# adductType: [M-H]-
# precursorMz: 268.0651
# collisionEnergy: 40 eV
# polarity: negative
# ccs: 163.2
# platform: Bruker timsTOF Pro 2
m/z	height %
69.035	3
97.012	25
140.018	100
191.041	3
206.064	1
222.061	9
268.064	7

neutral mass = 269.0722
precursor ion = C12H14NO4S-
fragments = 222.061 C11H12NO2S-, 140.018 C6H6NOS-, 97.012 C5H5S-, 69.035 C4H5O-
neutral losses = CH2O2 (formic acid (or H2O + CO)) to 222.061
formula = C12H15NO4S
rdbe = 6
groups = carboxylic acid, amide, alcohol, piperidine, thiophene
smiles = Cc1cscc1C(=O)N1CCC(O)(C(=O)O)CC1
